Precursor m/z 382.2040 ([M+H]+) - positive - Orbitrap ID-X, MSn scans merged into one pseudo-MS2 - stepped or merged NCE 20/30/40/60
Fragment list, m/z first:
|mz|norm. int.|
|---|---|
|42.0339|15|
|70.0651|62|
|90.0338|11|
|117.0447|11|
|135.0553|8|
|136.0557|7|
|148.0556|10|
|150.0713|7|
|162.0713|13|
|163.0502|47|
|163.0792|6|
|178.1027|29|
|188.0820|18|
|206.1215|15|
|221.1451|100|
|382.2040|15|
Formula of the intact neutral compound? C21H24FN5O
2D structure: n12ccccc1nc(C(=O)NC(C)c1cc(F)ccc1N1CCN(C)CC1)c2
